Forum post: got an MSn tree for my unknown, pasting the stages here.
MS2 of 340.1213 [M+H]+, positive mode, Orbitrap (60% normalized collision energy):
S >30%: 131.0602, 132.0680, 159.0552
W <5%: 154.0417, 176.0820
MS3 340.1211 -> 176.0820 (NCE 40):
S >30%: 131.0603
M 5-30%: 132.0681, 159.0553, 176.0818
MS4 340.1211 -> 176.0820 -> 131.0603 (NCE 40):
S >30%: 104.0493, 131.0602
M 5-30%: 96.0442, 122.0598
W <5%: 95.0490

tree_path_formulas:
C19H19ClN3O+ -(C10H9Cl)-> C9H10N3O+ -(CH3NO)-> C8H7N2+
1. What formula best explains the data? C19H18ClN3O
2. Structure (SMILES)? O=C(Cc1c[nH]c2ncccc12)NC1(c2ccc(Cl)cc2)CCC1
3. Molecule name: N-[1-(4-chlorophenyl)cyclobutyl]-2-{1H-pyrrolo[2,3-b]pyridin-3-yl}acetamide
